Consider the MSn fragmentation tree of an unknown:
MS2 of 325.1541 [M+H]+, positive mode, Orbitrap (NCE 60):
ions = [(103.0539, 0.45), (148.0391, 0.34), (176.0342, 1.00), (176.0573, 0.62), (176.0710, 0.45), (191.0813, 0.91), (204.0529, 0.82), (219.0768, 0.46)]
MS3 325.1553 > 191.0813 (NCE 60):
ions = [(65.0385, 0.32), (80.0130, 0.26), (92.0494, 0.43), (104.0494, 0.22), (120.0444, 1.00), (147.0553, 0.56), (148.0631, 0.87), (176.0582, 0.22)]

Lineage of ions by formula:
C19H21N2O3+ -(C9H10O)-> C10H11N2O2+
Formula: C19H20N2O3. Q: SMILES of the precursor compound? COc1ccc2c(c1OC)C(C)=NC(Cc1ccccc1)C(=O)N2.
